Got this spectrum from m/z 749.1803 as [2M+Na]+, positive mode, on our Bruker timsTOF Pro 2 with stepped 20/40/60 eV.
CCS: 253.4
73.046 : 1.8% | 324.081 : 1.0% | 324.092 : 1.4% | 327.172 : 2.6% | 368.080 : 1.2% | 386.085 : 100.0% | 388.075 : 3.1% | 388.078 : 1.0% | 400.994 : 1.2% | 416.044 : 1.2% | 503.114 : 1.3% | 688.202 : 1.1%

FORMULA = C15H19F2NO5S
GROUPS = carboxylic acid, alcohol, sulfonamide, benzene ring, piperidine, aryl fluoride
SMILES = CC(C)(C(=O)O)C1(O)CCN(S(=O)(=O)c2cccc(F)c2F)CC1
